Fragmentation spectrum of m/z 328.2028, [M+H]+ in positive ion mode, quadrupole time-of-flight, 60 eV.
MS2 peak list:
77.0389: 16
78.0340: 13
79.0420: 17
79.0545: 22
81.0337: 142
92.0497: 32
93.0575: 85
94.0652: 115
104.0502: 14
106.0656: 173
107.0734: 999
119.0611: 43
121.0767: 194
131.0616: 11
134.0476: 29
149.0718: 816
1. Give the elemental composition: C19H25N3O2
2. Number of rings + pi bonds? 9
3. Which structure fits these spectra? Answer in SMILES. n1ccc(CNC(=O)N(Cc2ccoc2)C2CCCCC2)c(C)c1
